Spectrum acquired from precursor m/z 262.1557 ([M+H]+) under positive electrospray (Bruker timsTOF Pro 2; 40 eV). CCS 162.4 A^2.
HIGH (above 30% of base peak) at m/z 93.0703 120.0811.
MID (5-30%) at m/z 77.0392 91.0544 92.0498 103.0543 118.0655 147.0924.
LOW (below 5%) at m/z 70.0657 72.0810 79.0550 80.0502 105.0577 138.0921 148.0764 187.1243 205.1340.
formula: C14H19N3O2
smiles: CC1CN(C(=O)c2cccc(C(C)C)n2)CC(=O)N1
